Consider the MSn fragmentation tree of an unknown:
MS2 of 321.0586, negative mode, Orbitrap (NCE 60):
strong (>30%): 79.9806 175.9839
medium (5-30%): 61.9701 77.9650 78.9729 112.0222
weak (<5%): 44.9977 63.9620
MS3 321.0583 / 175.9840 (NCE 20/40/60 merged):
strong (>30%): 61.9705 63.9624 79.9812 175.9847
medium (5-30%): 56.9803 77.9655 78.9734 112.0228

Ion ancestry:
C11H17N2O5S2-, minus C6H11NO3 gives C5H6NO2S2-
Precursor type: [M+HCOO]-. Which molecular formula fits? C10H16N2O3S2. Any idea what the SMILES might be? CCC(C)NC(=O)c1cc(S(N)(=O)=O)c(C)s1.
